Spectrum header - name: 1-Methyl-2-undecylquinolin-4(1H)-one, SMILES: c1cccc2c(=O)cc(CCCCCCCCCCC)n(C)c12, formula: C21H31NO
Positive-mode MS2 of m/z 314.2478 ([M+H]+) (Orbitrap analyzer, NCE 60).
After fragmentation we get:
132.0571:7 144.0810:2[C10H10N+] 158.0603:6[C10H8NO+] 159.0680:4[C10H9NO+] 160.0759:3[C10H10NO+] 172.0762:3[C11H10NO+] 173.0838:100[C11H11NO+] 174.0917:3[C11H12NO+] 186.0917:32[C12H12NO+] 187.0995:3[C12H13NO+] 200.1073:4[C13H14NO+] 314.2483:26[C21H32NO+]
